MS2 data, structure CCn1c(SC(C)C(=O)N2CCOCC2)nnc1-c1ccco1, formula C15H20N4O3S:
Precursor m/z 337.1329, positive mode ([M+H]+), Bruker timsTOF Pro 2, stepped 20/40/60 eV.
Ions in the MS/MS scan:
large (>30%):
114.092 [C6H12NO+]; 250.065 [C11H12N3O2S+]
medium (5-30%):
94.029 [C5H4NO+]; 135.056; 194.039 [C8H8N3OS+]; 222.070 [C10H12N3OS+]; 337.133 [C15H21N4O3S+]
